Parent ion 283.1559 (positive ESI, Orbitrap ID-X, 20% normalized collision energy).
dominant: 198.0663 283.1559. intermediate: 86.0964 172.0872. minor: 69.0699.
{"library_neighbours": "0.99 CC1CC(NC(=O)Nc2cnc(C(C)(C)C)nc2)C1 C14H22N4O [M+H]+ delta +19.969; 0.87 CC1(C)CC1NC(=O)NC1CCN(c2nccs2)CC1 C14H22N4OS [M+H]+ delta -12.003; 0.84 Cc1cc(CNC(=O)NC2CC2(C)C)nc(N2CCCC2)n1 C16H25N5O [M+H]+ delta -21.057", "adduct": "[M+H]+", "neutral_mass": "282.1481", "candidate_formulas": "C16H18N4O (+2.0 ppm), C13H19FN4O2 (-2.1 ppm), C16H26S2 (+3.7 ppm), C8H22N6O3S (+4.3 ppm), C15H23ClN2O (-4.5 ppm); 9 CHNOPSFCl formulas within 5 ppm", "formula": "C16H18N4O", "precursor_ion": "C16H19N4O+", "groups": "urea, benzene ring, pyrimidine", "smiles": "CC1(NC(=O)Nc2cnc(-c3ccccc3)nc2)CCC1"}
